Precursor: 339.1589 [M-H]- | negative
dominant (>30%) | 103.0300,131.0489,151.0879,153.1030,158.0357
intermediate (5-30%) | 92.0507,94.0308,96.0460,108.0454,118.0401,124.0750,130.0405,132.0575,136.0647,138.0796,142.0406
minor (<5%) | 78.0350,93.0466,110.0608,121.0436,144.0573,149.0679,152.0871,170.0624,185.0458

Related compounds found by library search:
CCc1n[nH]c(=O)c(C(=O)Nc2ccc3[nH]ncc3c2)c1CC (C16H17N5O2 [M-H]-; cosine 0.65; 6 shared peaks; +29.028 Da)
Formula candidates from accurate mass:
C13H28N2O6S (-1.9 ppm), C17H20N6O2 (+4.1 ppm), C14H30ClN2O3P (-6.1 ppm), C16H30ClFO2S (+6.7 ppm); 44 CHNOPSFCl formulas within 10 ppm
What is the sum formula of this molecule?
C17H20N6O2
Which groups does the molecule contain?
lactam, urea, pyridine, piperidine, pyrazole
Assigned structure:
CN1CC2C(CCCN2C(=O)Nc2cnn(-c3ccncc3)c2)C1=O
MS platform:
Bruker timsTOF Pro 2
CE:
60 eV
Collision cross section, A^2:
188.3
